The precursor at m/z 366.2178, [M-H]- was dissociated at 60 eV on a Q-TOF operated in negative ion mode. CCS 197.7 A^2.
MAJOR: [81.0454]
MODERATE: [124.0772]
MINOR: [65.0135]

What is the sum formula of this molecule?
C22H29N3O2
What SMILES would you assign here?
Cc1cc(C(=O)NCC2CCCC2c2ccccc2)n(C2CCOCC2)n1
